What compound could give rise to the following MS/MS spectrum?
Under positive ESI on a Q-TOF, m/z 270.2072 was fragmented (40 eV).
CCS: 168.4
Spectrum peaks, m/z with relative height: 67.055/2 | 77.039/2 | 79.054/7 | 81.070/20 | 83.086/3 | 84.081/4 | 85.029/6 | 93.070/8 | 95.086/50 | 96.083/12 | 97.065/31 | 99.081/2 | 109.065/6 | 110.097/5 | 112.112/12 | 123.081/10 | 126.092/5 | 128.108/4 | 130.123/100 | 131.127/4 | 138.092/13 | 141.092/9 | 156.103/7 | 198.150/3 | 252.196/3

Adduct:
[M+H]+
Elemental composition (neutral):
C15H27NO3
SMILES:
O=C(CCC1CCCCO1)N1CCC(CCO)CC1
